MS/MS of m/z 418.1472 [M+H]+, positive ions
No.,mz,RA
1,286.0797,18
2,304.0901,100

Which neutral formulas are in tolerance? C16H25FN5O3PS (-0.1 ppm), C23H17F2N5O (-0.5 ppm), C10H24F5N7OS2 (-1.1 ppm), C19H29Cl2N3OS (-2.2 ppm); 76 CHNOPSFCl formulas within 5 ppm
Provide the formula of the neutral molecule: C23H17F2N5O
What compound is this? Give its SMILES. Cc1ccc(-c2cc(C(F)F)n3ncc(C(=O)n4c(C)nc5ccccc54)c3n2)cc1
Instrument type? Orbitrap ID-X
Collision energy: NCE 20%
